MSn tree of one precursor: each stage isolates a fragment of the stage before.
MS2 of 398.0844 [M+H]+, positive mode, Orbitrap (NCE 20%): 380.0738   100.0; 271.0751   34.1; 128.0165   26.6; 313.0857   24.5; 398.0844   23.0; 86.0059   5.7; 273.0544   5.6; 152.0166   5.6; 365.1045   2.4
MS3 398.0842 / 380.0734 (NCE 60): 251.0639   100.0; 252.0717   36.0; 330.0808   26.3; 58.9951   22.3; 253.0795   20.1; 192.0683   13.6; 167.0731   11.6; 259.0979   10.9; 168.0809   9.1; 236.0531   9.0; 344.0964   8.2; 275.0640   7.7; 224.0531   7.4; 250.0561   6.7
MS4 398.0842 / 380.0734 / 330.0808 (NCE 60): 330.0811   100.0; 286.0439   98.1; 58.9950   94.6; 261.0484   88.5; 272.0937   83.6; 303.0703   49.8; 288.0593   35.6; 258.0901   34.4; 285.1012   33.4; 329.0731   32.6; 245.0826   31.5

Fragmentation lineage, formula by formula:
C19H17ClN5OS+, minus H2O gives C19H15ClN5S+, minus CH3Cl gives C18H12N5S+
{"formula": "C19H16ClN5OS", "smiles": "c1csc(C(C)(O)C#Cc2ccc3c(c2)N(c2nc(N)ncc2Cl)CC3)n1"}
